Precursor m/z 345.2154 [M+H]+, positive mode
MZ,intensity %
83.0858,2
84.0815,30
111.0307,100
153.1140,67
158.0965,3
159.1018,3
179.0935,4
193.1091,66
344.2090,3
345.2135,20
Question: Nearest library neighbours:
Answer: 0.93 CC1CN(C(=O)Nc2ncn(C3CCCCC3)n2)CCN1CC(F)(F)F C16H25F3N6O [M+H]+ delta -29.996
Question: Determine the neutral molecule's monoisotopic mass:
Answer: 344.2073
Question: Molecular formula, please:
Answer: C16H24N8O
Question: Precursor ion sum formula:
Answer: C16H25N8O+
Question: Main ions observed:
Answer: 193.1091 C9H13N4O+, 179.0935 C8H11N4O+, 153.1140 C7H13N4+, 111.0307 C3H3N4O+, 84.0815 C5H10N+
Question: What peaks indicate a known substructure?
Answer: 84.0815 = tetrahydropyridinium (piperidine type)
Question: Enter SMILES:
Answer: O=C(Nc1ncn(C2CCCCC2)n1)N1CCCC(n2cncn2)C1
Question: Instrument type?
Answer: Bruker timsTOF Pro 2
Question: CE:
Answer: 20/40/60 eV combined
Question: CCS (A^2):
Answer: 184.0
